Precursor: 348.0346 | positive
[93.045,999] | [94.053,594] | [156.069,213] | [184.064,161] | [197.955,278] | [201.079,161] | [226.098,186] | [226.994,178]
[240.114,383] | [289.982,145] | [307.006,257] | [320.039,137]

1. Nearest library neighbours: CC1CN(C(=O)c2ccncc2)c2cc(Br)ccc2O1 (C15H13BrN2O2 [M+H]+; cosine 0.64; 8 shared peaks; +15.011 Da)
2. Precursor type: [M+H]+
3. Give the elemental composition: C15H14BrN3O2
4. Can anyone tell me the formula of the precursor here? C15H15BrN3O2+
5. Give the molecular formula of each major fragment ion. 320.039 C14H15BrN3O+; 240.114 C14H14N3O+; 226.994 C9H10BrNO+; 226.098 C13H12N3O+; 197.955 C7H5BrNO+; 94.053 C5H6N2+; 93.045 C5H5N2+
6. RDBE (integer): 10
7. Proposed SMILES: Cc1nccc(C(=O)N2CC(C)Oc3ccc(Br)cc32)n1
8. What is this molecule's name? 6-bromo-2-methyl-4-(2-methylpyrimidine-4-carbonyl)-3,4-dihydro-2H-1,4-benzoxazine
9. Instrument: Bruker timsTOF Pro 2
10. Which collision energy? 40 eV
11. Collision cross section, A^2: 170.4
